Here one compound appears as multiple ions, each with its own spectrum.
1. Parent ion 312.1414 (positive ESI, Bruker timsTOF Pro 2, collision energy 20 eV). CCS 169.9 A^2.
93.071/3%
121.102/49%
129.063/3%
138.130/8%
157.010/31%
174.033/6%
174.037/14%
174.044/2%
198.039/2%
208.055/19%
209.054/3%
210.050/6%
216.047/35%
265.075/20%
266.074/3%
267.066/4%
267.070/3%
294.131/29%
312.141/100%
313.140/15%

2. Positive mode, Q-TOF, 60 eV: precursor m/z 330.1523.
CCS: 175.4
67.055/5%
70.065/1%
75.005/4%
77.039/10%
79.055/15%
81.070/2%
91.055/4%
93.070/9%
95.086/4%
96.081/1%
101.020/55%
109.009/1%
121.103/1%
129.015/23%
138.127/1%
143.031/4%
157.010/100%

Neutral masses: 329.1447 from 312.1414 as [M+H-H2O]+; 329.1450 from 330.1523 as [M+H]+.
1. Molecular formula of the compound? C16H21F2NO4
2. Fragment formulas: from the [M+H]+ precursor, 157.010 C7H3F2O2+; 129.015 C6H3F2O+; 101.020 C5H3F2+; 79.055 C6H7+; 77.039 C6H5+
3. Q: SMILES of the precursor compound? OCC(NC(=O)c1ccc(O)c(F)c1F)C(O)C1CCCCC1
